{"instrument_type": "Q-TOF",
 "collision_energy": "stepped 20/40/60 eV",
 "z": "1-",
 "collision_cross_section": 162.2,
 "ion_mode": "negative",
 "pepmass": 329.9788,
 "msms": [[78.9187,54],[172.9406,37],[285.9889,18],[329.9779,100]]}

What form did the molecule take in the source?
[M-H]-
Neutral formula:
C12H11BrFNO4
What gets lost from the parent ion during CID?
CO2 (carbon dioxide) to 285.9889
Connectivity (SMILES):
O=C(O)C1CN(C(=O)c2cc(Br)ccc2F)CCO1
